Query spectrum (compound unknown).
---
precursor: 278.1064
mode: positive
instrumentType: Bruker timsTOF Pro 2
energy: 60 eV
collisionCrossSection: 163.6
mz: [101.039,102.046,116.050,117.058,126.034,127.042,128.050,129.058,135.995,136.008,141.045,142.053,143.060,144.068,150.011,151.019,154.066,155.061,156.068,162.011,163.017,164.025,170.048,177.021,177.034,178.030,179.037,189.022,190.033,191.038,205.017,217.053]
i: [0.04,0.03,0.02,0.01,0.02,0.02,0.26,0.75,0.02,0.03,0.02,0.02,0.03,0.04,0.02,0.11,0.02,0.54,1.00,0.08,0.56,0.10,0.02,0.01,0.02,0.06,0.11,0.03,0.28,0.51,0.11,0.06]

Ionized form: [M+H]+
Provide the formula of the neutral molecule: C14H16ClN3O
Structure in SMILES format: CC(C)(CNc1ccnc2cc(Cl)ccc12)C(N)=O
